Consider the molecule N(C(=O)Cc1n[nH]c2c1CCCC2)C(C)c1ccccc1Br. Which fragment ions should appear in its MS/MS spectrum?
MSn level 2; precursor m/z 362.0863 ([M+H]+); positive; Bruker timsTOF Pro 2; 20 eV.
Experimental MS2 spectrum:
362.087 (Intensität 68) C17H21BrN3O+
182.981 (Intensität 31) C8H8Br+
180.114 (Intensität 100) C9H14N3O+
163.087 (Intensität 19) C9H11N2O+
162.104 (Intensität 2) C9H12N3+
135.093 (Intensität 18) C8H11N2+
Collision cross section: 183.2
